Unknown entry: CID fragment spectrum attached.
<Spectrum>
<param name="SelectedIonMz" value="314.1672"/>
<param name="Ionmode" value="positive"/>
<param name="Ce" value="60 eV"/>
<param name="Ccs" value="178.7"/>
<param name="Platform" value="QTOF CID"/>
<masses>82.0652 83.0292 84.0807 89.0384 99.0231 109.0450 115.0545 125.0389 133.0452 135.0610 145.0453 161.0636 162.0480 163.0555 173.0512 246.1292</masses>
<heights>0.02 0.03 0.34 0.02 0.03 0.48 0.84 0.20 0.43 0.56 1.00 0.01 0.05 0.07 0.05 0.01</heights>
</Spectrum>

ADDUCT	[M+H]+
FORMULA	C18H20FN3O
RDBE	10
GROUPS	amide, benzene ring, pyrrolidine, pyrazole, aryl fluoride
SMILES	O=C(C1CC1c1cccc(F)c1)N1CCCC1Cn1cccn1
